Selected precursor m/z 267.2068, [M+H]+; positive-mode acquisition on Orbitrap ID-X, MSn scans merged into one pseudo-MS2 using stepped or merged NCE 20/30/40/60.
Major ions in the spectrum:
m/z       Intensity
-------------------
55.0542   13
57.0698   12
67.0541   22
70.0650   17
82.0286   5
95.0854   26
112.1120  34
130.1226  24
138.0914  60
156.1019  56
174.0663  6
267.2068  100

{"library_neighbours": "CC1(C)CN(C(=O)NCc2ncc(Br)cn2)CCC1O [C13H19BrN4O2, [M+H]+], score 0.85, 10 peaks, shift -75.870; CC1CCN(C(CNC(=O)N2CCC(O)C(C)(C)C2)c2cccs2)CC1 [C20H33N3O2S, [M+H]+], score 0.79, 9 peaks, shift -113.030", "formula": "C15H26N2O2", "fragments": "156.1019 C8H14NO2+, 138.0914 C8H12NO+, 130.1226 C7H16NO+, 112.1120 C7H14N+, 95.0854 C7H11+", "smiles": "CC1(C)CN(C(=O)NCC2=CCCCC2)CCC1O"}
